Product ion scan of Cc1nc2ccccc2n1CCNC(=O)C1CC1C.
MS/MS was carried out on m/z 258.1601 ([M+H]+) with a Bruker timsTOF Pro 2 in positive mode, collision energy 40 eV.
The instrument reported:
[83.049,937]
[92.050,38]
[111.068,52]
[126.092,1000]
[133.077,438]
